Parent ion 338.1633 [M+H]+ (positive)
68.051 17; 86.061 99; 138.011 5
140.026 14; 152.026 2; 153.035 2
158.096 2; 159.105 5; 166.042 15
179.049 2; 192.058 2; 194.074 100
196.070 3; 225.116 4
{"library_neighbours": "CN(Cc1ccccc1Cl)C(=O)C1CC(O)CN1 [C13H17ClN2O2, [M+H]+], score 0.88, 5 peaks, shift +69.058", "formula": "C17H24ClN3O2", "precursor_ion": "C17H25ClN3O2+", "fragments": "225.116 C12H18ClN2+; 194.074 C11H13ClN+; 166.042 C9H9ClN+; 159.105 C11H13N+; 140.026 C7H7ClN+; 138.011 C7H5ClN+; 86.061 C4H8NO+; 68.051 C4H6N+", "groups": "amide, alcohol, secondary amine, aniline nitrogen, benzene ring, piperidine, pyrrolidine", "smiles": "CN(C(=O)C1CC(O)CN1)C1CCN(c2ccc(Cl)cc2)CC1", "instrument": "Bruker timsTOF Pro 2", "collision_energy": "40 eV", "ccs": "189.5"}
